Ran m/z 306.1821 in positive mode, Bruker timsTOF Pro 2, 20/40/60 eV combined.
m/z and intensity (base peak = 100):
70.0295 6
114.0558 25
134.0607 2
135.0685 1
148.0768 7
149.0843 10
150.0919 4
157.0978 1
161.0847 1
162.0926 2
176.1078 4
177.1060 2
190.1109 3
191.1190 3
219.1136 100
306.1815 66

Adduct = [M+H]+
Formula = C16H23N3O3
Smiles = COc1cccc(N2CCN(C(=O)N3CCOCC3)CC2)c1
